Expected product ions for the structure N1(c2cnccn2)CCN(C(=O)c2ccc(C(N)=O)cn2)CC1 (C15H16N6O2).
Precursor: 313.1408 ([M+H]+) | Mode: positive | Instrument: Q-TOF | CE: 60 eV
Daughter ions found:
MAJOR (above 30% of base peak) at m/z 78.0350,121.0406.
MODERATE (5-30%) at m/z 148.0518,122.0718,139.0507,79.0300,105.0455,95.0611,93.0455.
MINOR (below 5%) at m/z 103.0299,120.0567,109.0641.
Collision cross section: 171.2
